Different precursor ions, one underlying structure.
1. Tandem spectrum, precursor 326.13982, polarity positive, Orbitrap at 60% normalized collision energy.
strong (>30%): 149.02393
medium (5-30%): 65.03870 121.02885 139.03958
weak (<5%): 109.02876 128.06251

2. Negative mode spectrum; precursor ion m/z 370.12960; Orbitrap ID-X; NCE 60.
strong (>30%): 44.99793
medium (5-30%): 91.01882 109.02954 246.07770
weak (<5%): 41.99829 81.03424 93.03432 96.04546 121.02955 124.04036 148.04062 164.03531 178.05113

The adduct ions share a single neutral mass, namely 325.1325 from 326.13982 as [M+H]+, 325.1314 from 370.12960 as [M+HCOO]-.
{"formula": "C19H19NO4", "fragments": "from the [M+HCOO]- precursor, 246.07770 C13H12NO4-; 124.04036 C6H6NO2-; 109.02954 C6H5O2-; 91.01882 C6H3O-; 44.99793 CHO2-", "smiles": "O=C(NCC(O)(c1ccccc1)C1CC1)c1ccc2c(c1)OCO2"}
